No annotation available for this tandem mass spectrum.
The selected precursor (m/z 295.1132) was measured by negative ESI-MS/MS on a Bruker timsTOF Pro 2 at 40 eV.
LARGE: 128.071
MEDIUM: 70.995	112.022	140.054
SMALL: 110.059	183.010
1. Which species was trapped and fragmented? [M-H]-
2. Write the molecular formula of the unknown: C14H20N2O3S
3. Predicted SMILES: Cc1nc(CCCC(=O)N2CCC(C(=O)O)CC2)cs1
